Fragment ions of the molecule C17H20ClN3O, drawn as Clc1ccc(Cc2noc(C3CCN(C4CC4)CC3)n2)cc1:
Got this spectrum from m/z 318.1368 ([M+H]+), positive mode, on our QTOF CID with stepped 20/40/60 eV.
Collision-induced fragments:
+++ (over 30%): m/z 125.0158 [C7H6Cl+], 152.1076, 318.1372 [C17H21ClN3O+]
++ (5 to 30%): m/z 82.0656 [C5H8N+], 89.0389 [C7H5+], 96.0813 [C6H10N+], 108.0812 [C7H10N+], 122.0973 [C8H12N+], 124.1126 [C8H14N+], 134.0972
+ (up to 5%): m/z 80.0499 [C5H6N+], 94.0653 [C6H8N+]
